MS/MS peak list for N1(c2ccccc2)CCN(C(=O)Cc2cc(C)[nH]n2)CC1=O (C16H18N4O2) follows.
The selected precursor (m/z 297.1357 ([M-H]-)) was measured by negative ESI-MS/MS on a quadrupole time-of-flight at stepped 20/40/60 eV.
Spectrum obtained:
m/z 175.088, y 100
m/z 204.078, y 79
m/z 121.041, y 25
m/z 92.051, y 20
m/z 214.099, y 15
m/z 297.135, y 11
m/z 82.030, y 9
m/z 93.046, y 5
m/z 178.099, y 4
m/z 160.088, y 4
m/z 95.062, y 3
m/z 176.072, y 2
